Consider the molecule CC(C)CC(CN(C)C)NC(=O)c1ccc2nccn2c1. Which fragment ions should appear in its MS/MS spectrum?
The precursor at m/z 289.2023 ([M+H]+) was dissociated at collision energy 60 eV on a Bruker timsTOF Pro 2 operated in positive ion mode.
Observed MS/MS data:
(90.0344,22) (117.0455,100)(C7H5N2+) (144.0562,4)(C8H6N3+)
(145.0405,31)(C8H5N2O+)
Collision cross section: 176.5
